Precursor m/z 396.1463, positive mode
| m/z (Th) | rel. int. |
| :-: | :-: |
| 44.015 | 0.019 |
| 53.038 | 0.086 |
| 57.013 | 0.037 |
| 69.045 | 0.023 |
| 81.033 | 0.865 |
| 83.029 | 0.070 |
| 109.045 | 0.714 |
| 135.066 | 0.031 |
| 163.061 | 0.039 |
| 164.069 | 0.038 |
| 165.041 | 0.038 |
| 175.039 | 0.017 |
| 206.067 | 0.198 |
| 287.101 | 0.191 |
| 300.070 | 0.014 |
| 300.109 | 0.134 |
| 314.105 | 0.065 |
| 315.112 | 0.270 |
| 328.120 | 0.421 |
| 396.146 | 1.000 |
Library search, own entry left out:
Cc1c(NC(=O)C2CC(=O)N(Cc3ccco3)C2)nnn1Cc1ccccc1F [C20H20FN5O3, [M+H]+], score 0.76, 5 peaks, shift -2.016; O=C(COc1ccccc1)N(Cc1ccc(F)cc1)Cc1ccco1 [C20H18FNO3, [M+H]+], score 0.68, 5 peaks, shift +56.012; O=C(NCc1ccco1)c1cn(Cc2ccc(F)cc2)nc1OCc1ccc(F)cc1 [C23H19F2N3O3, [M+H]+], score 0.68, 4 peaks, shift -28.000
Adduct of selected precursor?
[M+H]+
Predicted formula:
C20H18FN5O3
Label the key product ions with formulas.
328.120 C16H15FN5O2+, 287.101 C13H13N5O3+, 206.067 C8H8N5O2+, 109.045 C7H6F+, 81.033 C5H5O+
Calc. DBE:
14
Key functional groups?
benzene ring, furan, imidazole, pyrimidine, aryl fluoride
Output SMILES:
Cn1c(=O)n(Cc2ccccc2F)c(=O)c2c1nc1n2CCN1Cc1ccco1
MS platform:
Orbitrap ID-X, MSn scans merged into one pseudo-MS2
Collision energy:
stepped or merged NCE 20/30/40/60
